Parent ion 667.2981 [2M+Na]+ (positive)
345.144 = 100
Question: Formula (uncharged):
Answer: C17H18N6O
Question: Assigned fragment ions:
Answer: 345.144 C17H18N6NaO+
Question: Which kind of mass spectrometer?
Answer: Bruker timsTOF Pro 2
Question: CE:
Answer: 40 eV
Question: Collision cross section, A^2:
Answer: 252.4
